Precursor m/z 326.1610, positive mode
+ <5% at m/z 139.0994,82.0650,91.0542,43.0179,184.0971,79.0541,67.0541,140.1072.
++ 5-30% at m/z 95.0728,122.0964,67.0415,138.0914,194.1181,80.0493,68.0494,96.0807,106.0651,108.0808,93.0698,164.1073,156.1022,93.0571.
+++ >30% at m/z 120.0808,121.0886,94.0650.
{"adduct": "[M+H]+", "formula": "C16H23NO6", "class": "Pyrrolizines", "np_class": "Alkaloids / Ornithine alkaloids", "name": "monocrotaline", "smiles": "CC1C(=O)OC2CCN3CC=C(COC(=O)C(C)(O)C1(C)O)C23", "instrument": "Orbitrap ID-X", "collision_energy": "NCE 60%"}
